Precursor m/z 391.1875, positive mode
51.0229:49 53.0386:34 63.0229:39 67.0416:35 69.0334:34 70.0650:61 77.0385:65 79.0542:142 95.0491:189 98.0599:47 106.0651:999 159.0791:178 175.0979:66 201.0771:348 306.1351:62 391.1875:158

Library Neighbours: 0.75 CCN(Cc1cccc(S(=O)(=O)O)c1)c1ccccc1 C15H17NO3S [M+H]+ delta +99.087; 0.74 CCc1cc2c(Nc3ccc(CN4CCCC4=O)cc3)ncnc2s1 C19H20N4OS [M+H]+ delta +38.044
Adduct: [M+H]+
Neutral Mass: 390.1804
Formula: C21H22N6O2
Rdbe: 14
Smiles: O=C(NCc1ccc(-n2ccnc2)nc1)Nc1ccc(CN2CCCC2=O)cc1
Instrument: Orbitrap ID-X, MSn scans merged into one pseudo-MS2
Collision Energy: stepped or merged NCE 20/30/40/60
